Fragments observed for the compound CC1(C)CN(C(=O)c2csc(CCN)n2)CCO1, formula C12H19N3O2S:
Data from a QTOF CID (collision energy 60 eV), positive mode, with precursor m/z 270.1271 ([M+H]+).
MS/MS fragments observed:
126.001 100 (C5H4NOS+),
98.007 76 (C4H4NS+),
127.033 19 (C5H7N2S+),
138.001 16 (C6H4NOS+),
70.996 15,
84.975 10,
125.017 10 (C5H5N2S+),
86.007 6 (C3H4NS+),
110.006 5 (C5H4NS+),
84.082 5 (C5H10N+),
83.991 4 (C3H2NS+),
82.053 4,
144.010 3,
155.028 3 (C6H7N2OS+),
82.067 3 (C5H8N+),
118.066 3,
139.046 2,
97.012 2 (C5H5S+)
